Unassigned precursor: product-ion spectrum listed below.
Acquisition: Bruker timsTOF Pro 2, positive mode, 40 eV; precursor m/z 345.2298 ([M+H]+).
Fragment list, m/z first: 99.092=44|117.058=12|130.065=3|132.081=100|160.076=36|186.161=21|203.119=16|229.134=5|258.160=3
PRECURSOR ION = C19H29N4O2+
FORMULA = C19H28N4O2
GROUPS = amide; tertiary amine; pyridine; piperazine
SMILES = CC(C)NC(=O)CN1CCN(C(=O)C2CCCc3cccnc32)CC1
NAME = N-(propan-2-yl)-2-[4-(5,6,7,8-tetrahydroquinoline-8-carbonyl)piperazin-1-yl]acetamide
